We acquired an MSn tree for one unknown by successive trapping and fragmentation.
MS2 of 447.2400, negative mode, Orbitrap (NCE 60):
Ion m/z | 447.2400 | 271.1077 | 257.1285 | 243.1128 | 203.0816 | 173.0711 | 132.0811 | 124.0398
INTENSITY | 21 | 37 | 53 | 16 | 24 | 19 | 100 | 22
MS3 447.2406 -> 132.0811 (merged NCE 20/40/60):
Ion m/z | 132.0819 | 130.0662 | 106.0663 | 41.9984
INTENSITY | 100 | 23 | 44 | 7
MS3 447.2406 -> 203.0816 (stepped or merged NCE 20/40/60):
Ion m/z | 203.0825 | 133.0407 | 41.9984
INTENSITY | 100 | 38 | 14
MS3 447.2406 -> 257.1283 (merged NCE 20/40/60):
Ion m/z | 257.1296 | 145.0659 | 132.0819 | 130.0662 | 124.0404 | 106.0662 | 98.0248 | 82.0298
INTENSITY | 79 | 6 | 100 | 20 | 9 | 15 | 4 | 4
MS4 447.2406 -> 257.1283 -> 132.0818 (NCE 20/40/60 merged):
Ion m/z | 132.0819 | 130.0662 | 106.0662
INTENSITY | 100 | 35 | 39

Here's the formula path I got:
C26H31N4O3- -(C17H21N3O3)-> C9H10N-
C26H31N4O3- -(C15H20N2O)-> C11H11N2O2-
C26H31N4O3- -(C11H14N2O)-> C15H17N2O2- -(C6H7NO2)-> C9H10N-
1. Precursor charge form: [M-H]-
2. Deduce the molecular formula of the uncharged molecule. C26H32N4O3
3. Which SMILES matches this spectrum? C1C(=O)N(c2cccc(NC(=O)C(C)C)c2)CC1C(=O)N1CCN(c2cccc(C)c2)CC1
4. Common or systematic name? 2-METHYL-N-(3-{4-[4-(3-METHYLPHENYL)PIPERAZINE-1-CARBONYL]-2-OXOPYRROLIDIN-1-YL}PHENYL)PROPANAMIDE
